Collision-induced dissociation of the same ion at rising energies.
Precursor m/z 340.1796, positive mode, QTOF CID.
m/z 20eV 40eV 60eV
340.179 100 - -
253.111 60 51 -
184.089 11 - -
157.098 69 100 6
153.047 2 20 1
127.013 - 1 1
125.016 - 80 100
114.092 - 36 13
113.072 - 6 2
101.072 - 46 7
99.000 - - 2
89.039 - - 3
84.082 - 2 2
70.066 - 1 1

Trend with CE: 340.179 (C17H27ClN3O2+) dominant early, 125.016 (C7H6Cl+) dominant late.
1. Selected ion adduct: [M+H]+
2. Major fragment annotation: 253.111 C13H18ClN2O+; 184.089 C10H15ClN+; 157.098 C7H13N2O2+; 153.047 C9H10Cl+; 125.016 C7H6Cl+; 114.092 C6H12NO+; 101.072 C4H9N2O+
3. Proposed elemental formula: C17H26ClN3O2
4. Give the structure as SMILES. CC(Cc1ccc(Cl)cc1)N(C)C(=O)NCCN1CCOCC1
